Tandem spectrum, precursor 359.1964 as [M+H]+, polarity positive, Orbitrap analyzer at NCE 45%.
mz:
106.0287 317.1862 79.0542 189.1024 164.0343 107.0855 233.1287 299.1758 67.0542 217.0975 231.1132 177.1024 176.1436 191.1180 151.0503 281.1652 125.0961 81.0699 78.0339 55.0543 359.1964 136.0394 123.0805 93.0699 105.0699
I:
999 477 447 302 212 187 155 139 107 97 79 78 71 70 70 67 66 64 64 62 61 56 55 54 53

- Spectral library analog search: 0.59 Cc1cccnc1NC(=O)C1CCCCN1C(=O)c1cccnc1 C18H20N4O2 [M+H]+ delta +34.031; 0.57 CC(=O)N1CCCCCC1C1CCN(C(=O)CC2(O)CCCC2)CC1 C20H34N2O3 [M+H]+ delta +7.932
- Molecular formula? C20H26N2O4
- Which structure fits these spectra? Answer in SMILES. COC(=O)c1ccnc(C(=O)N2CC(C)(C)OC3(CC4CCC3C4)C2)c1
